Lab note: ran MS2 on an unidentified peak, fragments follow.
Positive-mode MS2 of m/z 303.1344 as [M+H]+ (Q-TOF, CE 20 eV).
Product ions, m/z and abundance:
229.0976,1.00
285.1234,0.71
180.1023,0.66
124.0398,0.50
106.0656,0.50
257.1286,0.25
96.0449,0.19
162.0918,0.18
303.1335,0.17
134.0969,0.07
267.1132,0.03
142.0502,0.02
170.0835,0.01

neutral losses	H2O (water) to 285.1234, C3H6O2 (C3H6O2 (methyl acetate or propionic acid)) to 229.0976
formula	C16H18N2O4
rdbe	9
groups	carboxylic acid; amide; benzene ring
smiles	Cc1cc(CC(=O)Nc2ccc(CC(C)C(=O)O)cc2)no1
